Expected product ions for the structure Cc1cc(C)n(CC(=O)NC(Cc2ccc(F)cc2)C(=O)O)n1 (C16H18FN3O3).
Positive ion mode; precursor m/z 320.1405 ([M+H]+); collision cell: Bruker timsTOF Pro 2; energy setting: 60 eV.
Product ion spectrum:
Peak: 68.0508 / 3
Peak: 77.0396 / 3
Peak: 79.0555 / 11
Peak: 80.0510 / 6
Peak: 81.0706 / 2
Peak: 82.0662 / 10
Peak: 97.0770 / 3
Peak: 103.0551 / 3
Peak: 109.0460 / 6
Peak: 109.0768 / 100
Peak: 135.0485 / 4
Peak: 148.0559 / 2
